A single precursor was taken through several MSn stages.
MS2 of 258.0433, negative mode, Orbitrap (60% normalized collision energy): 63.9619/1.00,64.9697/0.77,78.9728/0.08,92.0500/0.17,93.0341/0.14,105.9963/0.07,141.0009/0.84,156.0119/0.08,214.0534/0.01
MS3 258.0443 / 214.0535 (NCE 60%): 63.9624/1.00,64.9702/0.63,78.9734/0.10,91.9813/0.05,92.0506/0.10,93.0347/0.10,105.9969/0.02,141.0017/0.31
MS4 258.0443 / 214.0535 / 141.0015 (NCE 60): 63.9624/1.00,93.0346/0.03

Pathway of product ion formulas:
C10H12NO5S-, minus CO2 gives C9H12NO3S-, minus C3H7NO gives C6H5O2S-
Which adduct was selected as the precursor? [M-H]-. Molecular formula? C10H13NO5S. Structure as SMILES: c1ccc(C(=O)O)c(S(=O)(=O)NCCOC)c1.
